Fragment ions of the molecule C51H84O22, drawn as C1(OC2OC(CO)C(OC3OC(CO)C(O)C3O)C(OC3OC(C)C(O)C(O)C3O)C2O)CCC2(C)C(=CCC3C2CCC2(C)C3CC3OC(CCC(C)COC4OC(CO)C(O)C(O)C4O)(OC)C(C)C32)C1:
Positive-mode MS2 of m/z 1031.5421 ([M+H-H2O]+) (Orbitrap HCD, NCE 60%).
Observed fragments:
69.0330	219	C4H5O+
71.0487	732	C4H7O+
79.0537	167
81.0694	315
83.0487	882	C5H7O+
85.0279	999	C4H5O2+
91.0539	204
93.0694	165
95.0487	220
95.0850	190
105.0695	242
111.0435	499	C6H7O2+
131.0851	201
145.1007	201
147.1160	154
157.1006	379
213.1633	346
